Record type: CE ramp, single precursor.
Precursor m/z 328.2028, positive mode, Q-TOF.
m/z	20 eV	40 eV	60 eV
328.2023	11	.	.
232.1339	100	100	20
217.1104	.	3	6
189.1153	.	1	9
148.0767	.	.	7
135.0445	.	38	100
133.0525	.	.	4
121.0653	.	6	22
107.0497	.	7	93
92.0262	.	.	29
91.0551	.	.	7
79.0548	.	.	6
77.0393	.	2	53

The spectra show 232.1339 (C14H18NO2+) as the strongest signal at low energy, with 135.0445 (C8H7O2+) taking its place at high energy.
Question: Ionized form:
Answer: [M+H]+
Question: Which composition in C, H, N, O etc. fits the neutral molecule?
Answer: C19H25N3O2
Question: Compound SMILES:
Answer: COc1cccc(C(=O)N2CCCCC2Cn2nc(C)cc2C)c1
